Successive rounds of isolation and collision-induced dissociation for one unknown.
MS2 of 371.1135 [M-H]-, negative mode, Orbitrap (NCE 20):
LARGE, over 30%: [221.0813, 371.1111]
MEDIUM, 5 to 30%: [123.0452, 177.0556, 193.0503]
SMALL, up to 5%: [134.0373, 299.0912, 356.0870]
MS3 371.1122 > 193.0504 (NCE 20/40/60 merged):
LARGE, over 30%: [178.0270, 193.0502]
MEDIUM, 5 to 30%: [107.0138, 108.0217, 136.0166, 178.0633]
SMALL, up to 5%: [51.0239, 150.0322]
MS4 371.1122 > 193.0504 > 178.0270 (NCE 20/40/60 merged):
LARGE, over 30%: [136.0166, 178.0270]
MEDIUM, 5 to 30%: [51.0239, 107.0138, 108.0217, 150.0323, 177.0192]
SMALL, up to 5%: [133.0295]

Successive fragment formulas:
C20H19O7- -(C10H10O3)-> C10H9O4- -(CH3)-> C9H6O4-
Composition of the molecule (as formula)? C20H20O7. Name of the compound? [3-(4-hydroxy-3-methoxybenzoyl)-2,3-dimethyloxiran-2-yl]-(4-hydroxy-3-methoxyphenyl)methanone. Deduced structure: COc1cc(C(=O)C2(C)OC2(C)C(=O)c2ccc(O)c(OC)c2)ccc1O.
